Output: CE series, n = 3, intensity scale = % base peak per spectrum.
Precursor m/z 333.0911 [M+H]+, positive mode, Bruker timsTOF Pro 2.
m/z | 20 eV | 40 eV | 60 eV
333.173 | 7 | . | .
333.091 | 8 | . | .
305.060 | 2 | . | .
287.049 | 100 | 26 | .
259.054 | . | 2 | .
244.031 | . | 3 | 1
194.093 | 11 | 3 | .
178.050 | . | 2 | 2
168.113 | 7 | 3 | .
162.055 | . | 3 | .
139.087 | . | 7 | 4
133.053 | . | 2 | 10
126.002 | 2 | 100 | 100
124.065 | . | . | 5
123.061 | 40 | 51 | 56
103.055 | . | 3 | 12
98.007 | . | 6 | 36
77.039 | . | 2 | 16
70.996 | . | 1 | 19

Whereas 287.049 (C14H11N2O3S+) is the most intense fragment under gentle conditions, 126.002 (C5H4NOS+) prevails under harsh ones.
What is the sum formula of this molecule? C16H16N2O4S
Output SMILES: CCOC(=O)c1ccc2c(c1)N(C(=O)c1scnc1C)CCO2
Substance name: ethyl 4-(4-methyl-1,3-thiazole-5-carbonyl)-3,4-dihydro-2H-1,4-benzoxazine-6-carboxylate
